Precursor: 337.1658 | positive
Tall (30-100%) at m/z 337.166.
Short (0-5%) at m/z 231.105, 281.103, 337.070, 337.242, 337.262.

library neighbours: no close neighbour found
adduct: [M+H]+
formula: C19H20N4O2
instrument: Orbitrap ID-X
collision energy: 20% (normalized)
